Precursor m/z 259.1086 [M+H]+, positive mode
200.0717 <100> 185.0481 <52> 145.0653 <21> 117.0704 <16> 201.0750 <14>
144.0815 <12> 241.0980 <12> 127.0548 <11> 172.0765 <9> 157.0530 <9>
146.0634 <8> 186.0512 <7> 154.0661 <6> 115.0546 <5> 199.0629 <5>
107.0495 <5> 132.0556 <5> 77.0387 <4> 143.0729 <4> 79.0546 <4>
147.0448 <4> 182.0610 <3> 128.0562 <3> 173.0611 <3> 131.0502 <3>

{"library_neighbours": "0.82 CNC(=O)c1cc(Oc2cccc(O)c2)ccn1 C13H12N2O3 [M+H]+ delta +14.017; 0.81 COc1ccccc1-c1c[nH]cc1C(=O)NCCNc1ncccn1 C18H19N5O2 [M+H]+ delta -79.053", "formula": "C14H14N2O3", "fragments": "241.0980 C14H13N2O2+, 200.0717 C12H10NO2+, 199.0629 C12H9NO2+, 185.0481 C11H7NO2+, 172.0765 C11H10NO+, 157.0530 C10H7NO+, 154.0661 C11H8N+, 144.0815 C10H10N+", "neutral_losses": "H2O (water) to 241.0980", "smiles": "n1ccc(Oc2cccc(O)c2C)cc1C(=O)NC", "instrument": "Bruker timsTOF Pro 2", "collision_energy": "40 eV", "ccs": "159.8"}
